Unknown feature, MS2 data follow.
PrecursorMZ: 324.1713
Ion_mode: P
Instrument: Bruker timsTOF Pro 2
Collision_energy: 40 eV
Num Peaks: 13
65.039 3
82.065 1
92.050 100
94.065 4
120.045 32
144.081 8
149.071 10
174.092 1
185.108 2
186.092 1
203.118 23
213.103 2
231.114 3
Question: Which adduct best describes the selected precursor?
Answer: [M+H]+
Question: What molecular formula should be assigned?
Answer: C19H21N3O2
Question: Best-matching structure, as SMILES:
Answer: Cc1cccc(C(=O)N2CCC(C(=O)Nc3ccccc3)CC2)n1
